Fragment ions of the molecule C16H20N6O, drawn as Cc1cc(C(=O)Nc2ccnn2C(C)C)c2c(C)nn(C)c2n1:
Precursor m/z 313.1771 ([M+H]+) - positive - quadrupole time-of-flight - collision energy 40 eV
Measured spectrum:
92.050 28
110.036 35
160.087 999
162.103 88
185.084 38
188.082 293
253.120 821
271.130 129
